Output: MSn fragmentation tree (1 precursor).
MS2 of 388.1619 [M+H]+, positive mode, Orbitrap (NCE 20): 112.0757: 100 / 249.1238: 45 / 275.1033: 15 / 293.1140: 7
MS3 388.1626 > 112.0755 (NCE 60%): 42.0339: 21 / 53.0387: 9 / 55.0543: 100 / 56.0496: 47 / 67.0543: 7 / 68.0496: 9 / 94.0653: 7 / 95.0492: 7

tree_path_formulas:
C18H22N5O5+ -(C12H12N4O4)-> C6H10NO+
1. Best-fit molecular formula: C18H21N5O5
2. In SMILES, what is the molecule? Cc1noc(CNC(=O)N2CCC(C(=O)Nc3ccc4c(c3)OCO4)CC2)n1
